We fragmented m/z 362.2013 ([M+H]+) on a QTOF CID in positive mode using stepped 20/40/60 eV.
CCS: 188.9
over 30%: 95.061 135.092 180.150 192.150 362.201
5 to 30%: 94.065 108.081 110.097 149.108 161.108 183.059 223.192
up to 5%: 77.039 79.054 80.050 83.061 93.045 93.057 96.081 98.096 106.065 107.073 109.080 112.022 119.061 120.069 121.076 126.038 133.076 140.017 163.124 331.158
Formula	C18H27N5OS
Smiles	Cc1cscc1NC(=O)N(C)CC1CCCN(C)C1c1cnn(C)c1
